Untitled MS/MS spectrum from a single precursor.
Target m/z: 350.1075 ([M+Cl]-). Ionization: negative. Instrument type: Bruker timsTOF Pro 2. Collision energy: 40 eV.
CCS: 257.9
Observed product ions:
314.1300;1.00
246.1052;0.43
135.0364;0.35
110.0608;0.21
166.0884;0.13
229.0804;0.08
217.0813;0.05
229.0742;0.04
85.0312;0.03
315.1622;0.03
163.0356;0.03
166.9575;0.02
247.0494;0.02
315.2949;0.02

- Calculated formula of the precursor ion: C17H18ClFN3O2-
- Losses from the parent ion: ClH (hydrogen chloride) to 314.1300
- Which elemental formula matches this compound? C17H18FN3O2
- How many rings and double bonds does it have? 10
- Contained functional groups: amide, nitrile, benzene ring, piperidine, aryl fluoride
- Structure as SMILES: N#Cc1cc(NC(=O)C2CCCN(C(=O)C3CC3)C2)ccc1F
